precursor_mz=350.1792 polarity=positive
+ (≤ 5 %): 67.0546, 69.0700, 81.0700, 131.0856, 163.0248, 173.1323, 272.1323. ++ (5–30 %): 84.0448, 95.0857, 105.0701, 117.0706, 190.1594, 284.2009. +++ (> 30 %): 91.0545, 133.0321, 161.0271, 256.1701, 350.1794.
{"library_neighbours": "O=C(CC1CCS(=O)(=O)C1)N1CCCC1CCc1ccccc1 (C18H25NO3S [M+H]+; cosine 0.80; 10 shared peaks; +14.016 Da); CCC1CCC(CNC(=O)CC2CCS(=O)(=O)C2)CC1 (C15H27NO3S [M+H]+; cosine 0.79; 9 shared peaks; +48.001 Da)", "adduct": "[M+H]+", "candidate_formulas": "C19H27NO3S (+2.2 ppm), C17H29F2NS2 (+2.8 ppm), C14H28ClN5OS (+4.6 ppm), C17H26F3NOS (+9.2 ppm); 39 CHNOPSFCl formulas within 10 ppm", "formula": "C19H27NO3S", "fragments": "256.1701 C17H22NO+, 133.0321 C5H9O2S+, 91.0545 C7H7+", "rdbe": "7", "smiles": "O=C(CC1CCS(=O)(=O)C1)NCC1CCC(c2ccccc2)CC1", "instrument": "Bruker timsTOF Pro 2", "collision_energy": "20/40/60 eV combined", "ccs": "194.9"}
